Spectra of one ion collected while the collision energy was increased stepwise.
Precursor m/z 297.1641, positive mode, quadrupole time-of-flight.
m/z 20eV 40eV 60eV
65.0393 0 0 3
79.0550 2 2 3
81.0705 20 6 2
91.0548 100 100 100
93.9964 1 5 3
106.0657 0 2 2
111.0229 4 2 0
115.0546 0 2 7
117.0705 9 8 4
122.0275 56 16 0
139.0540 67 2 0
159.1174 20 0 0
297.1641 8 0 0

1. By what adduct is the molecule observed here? [M+H]+
2. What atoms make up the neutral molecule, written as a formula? C15H24N2O2S
3. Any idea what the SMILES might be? CCN(C)S(=O)(=O)NCC1(Cc2ccccc2)CCC1
